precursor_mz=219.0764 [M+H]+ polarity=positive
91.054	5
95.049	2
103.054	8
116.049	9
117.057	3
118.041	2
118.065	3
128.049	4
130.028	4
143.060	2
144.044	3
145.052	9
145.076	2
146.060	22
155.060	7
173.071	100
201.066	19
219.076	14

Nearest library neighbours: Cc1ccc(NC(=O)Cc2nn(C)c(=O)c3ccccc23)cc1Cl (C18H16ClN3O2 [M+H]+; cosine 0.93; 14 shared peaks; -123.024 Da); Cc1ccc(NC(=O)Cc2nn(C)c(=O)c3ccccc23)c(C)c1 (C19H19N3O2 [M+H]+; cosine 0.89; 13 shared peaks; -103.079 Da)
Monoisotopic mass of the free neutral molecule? 218.0691
Possible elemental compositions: C11H10N2O3 (-0.1 ppm), C9H12F2N2S (+0.9 ppm), C7H14F3O2P (+3.5 ppm), C6H13F3N2OS (-4.3 ppm); 6 CHNOPSFCl formulas within 5 ppm
Write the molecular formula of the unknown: C11H10N2O3
Identify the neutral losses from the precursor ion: H2O (water) to 201.066, CH2O2 (formic acid (or H2O + CO)) to 173.071
Anyone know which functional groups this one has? carboxylic acid, benzene ring
Report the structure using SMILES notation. c1ccc2c(C)nn(CC(=O)O)c(=O)c2c1
Instrument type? Orbitrap ID-X
Which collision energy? NCE 15/20/60 merged
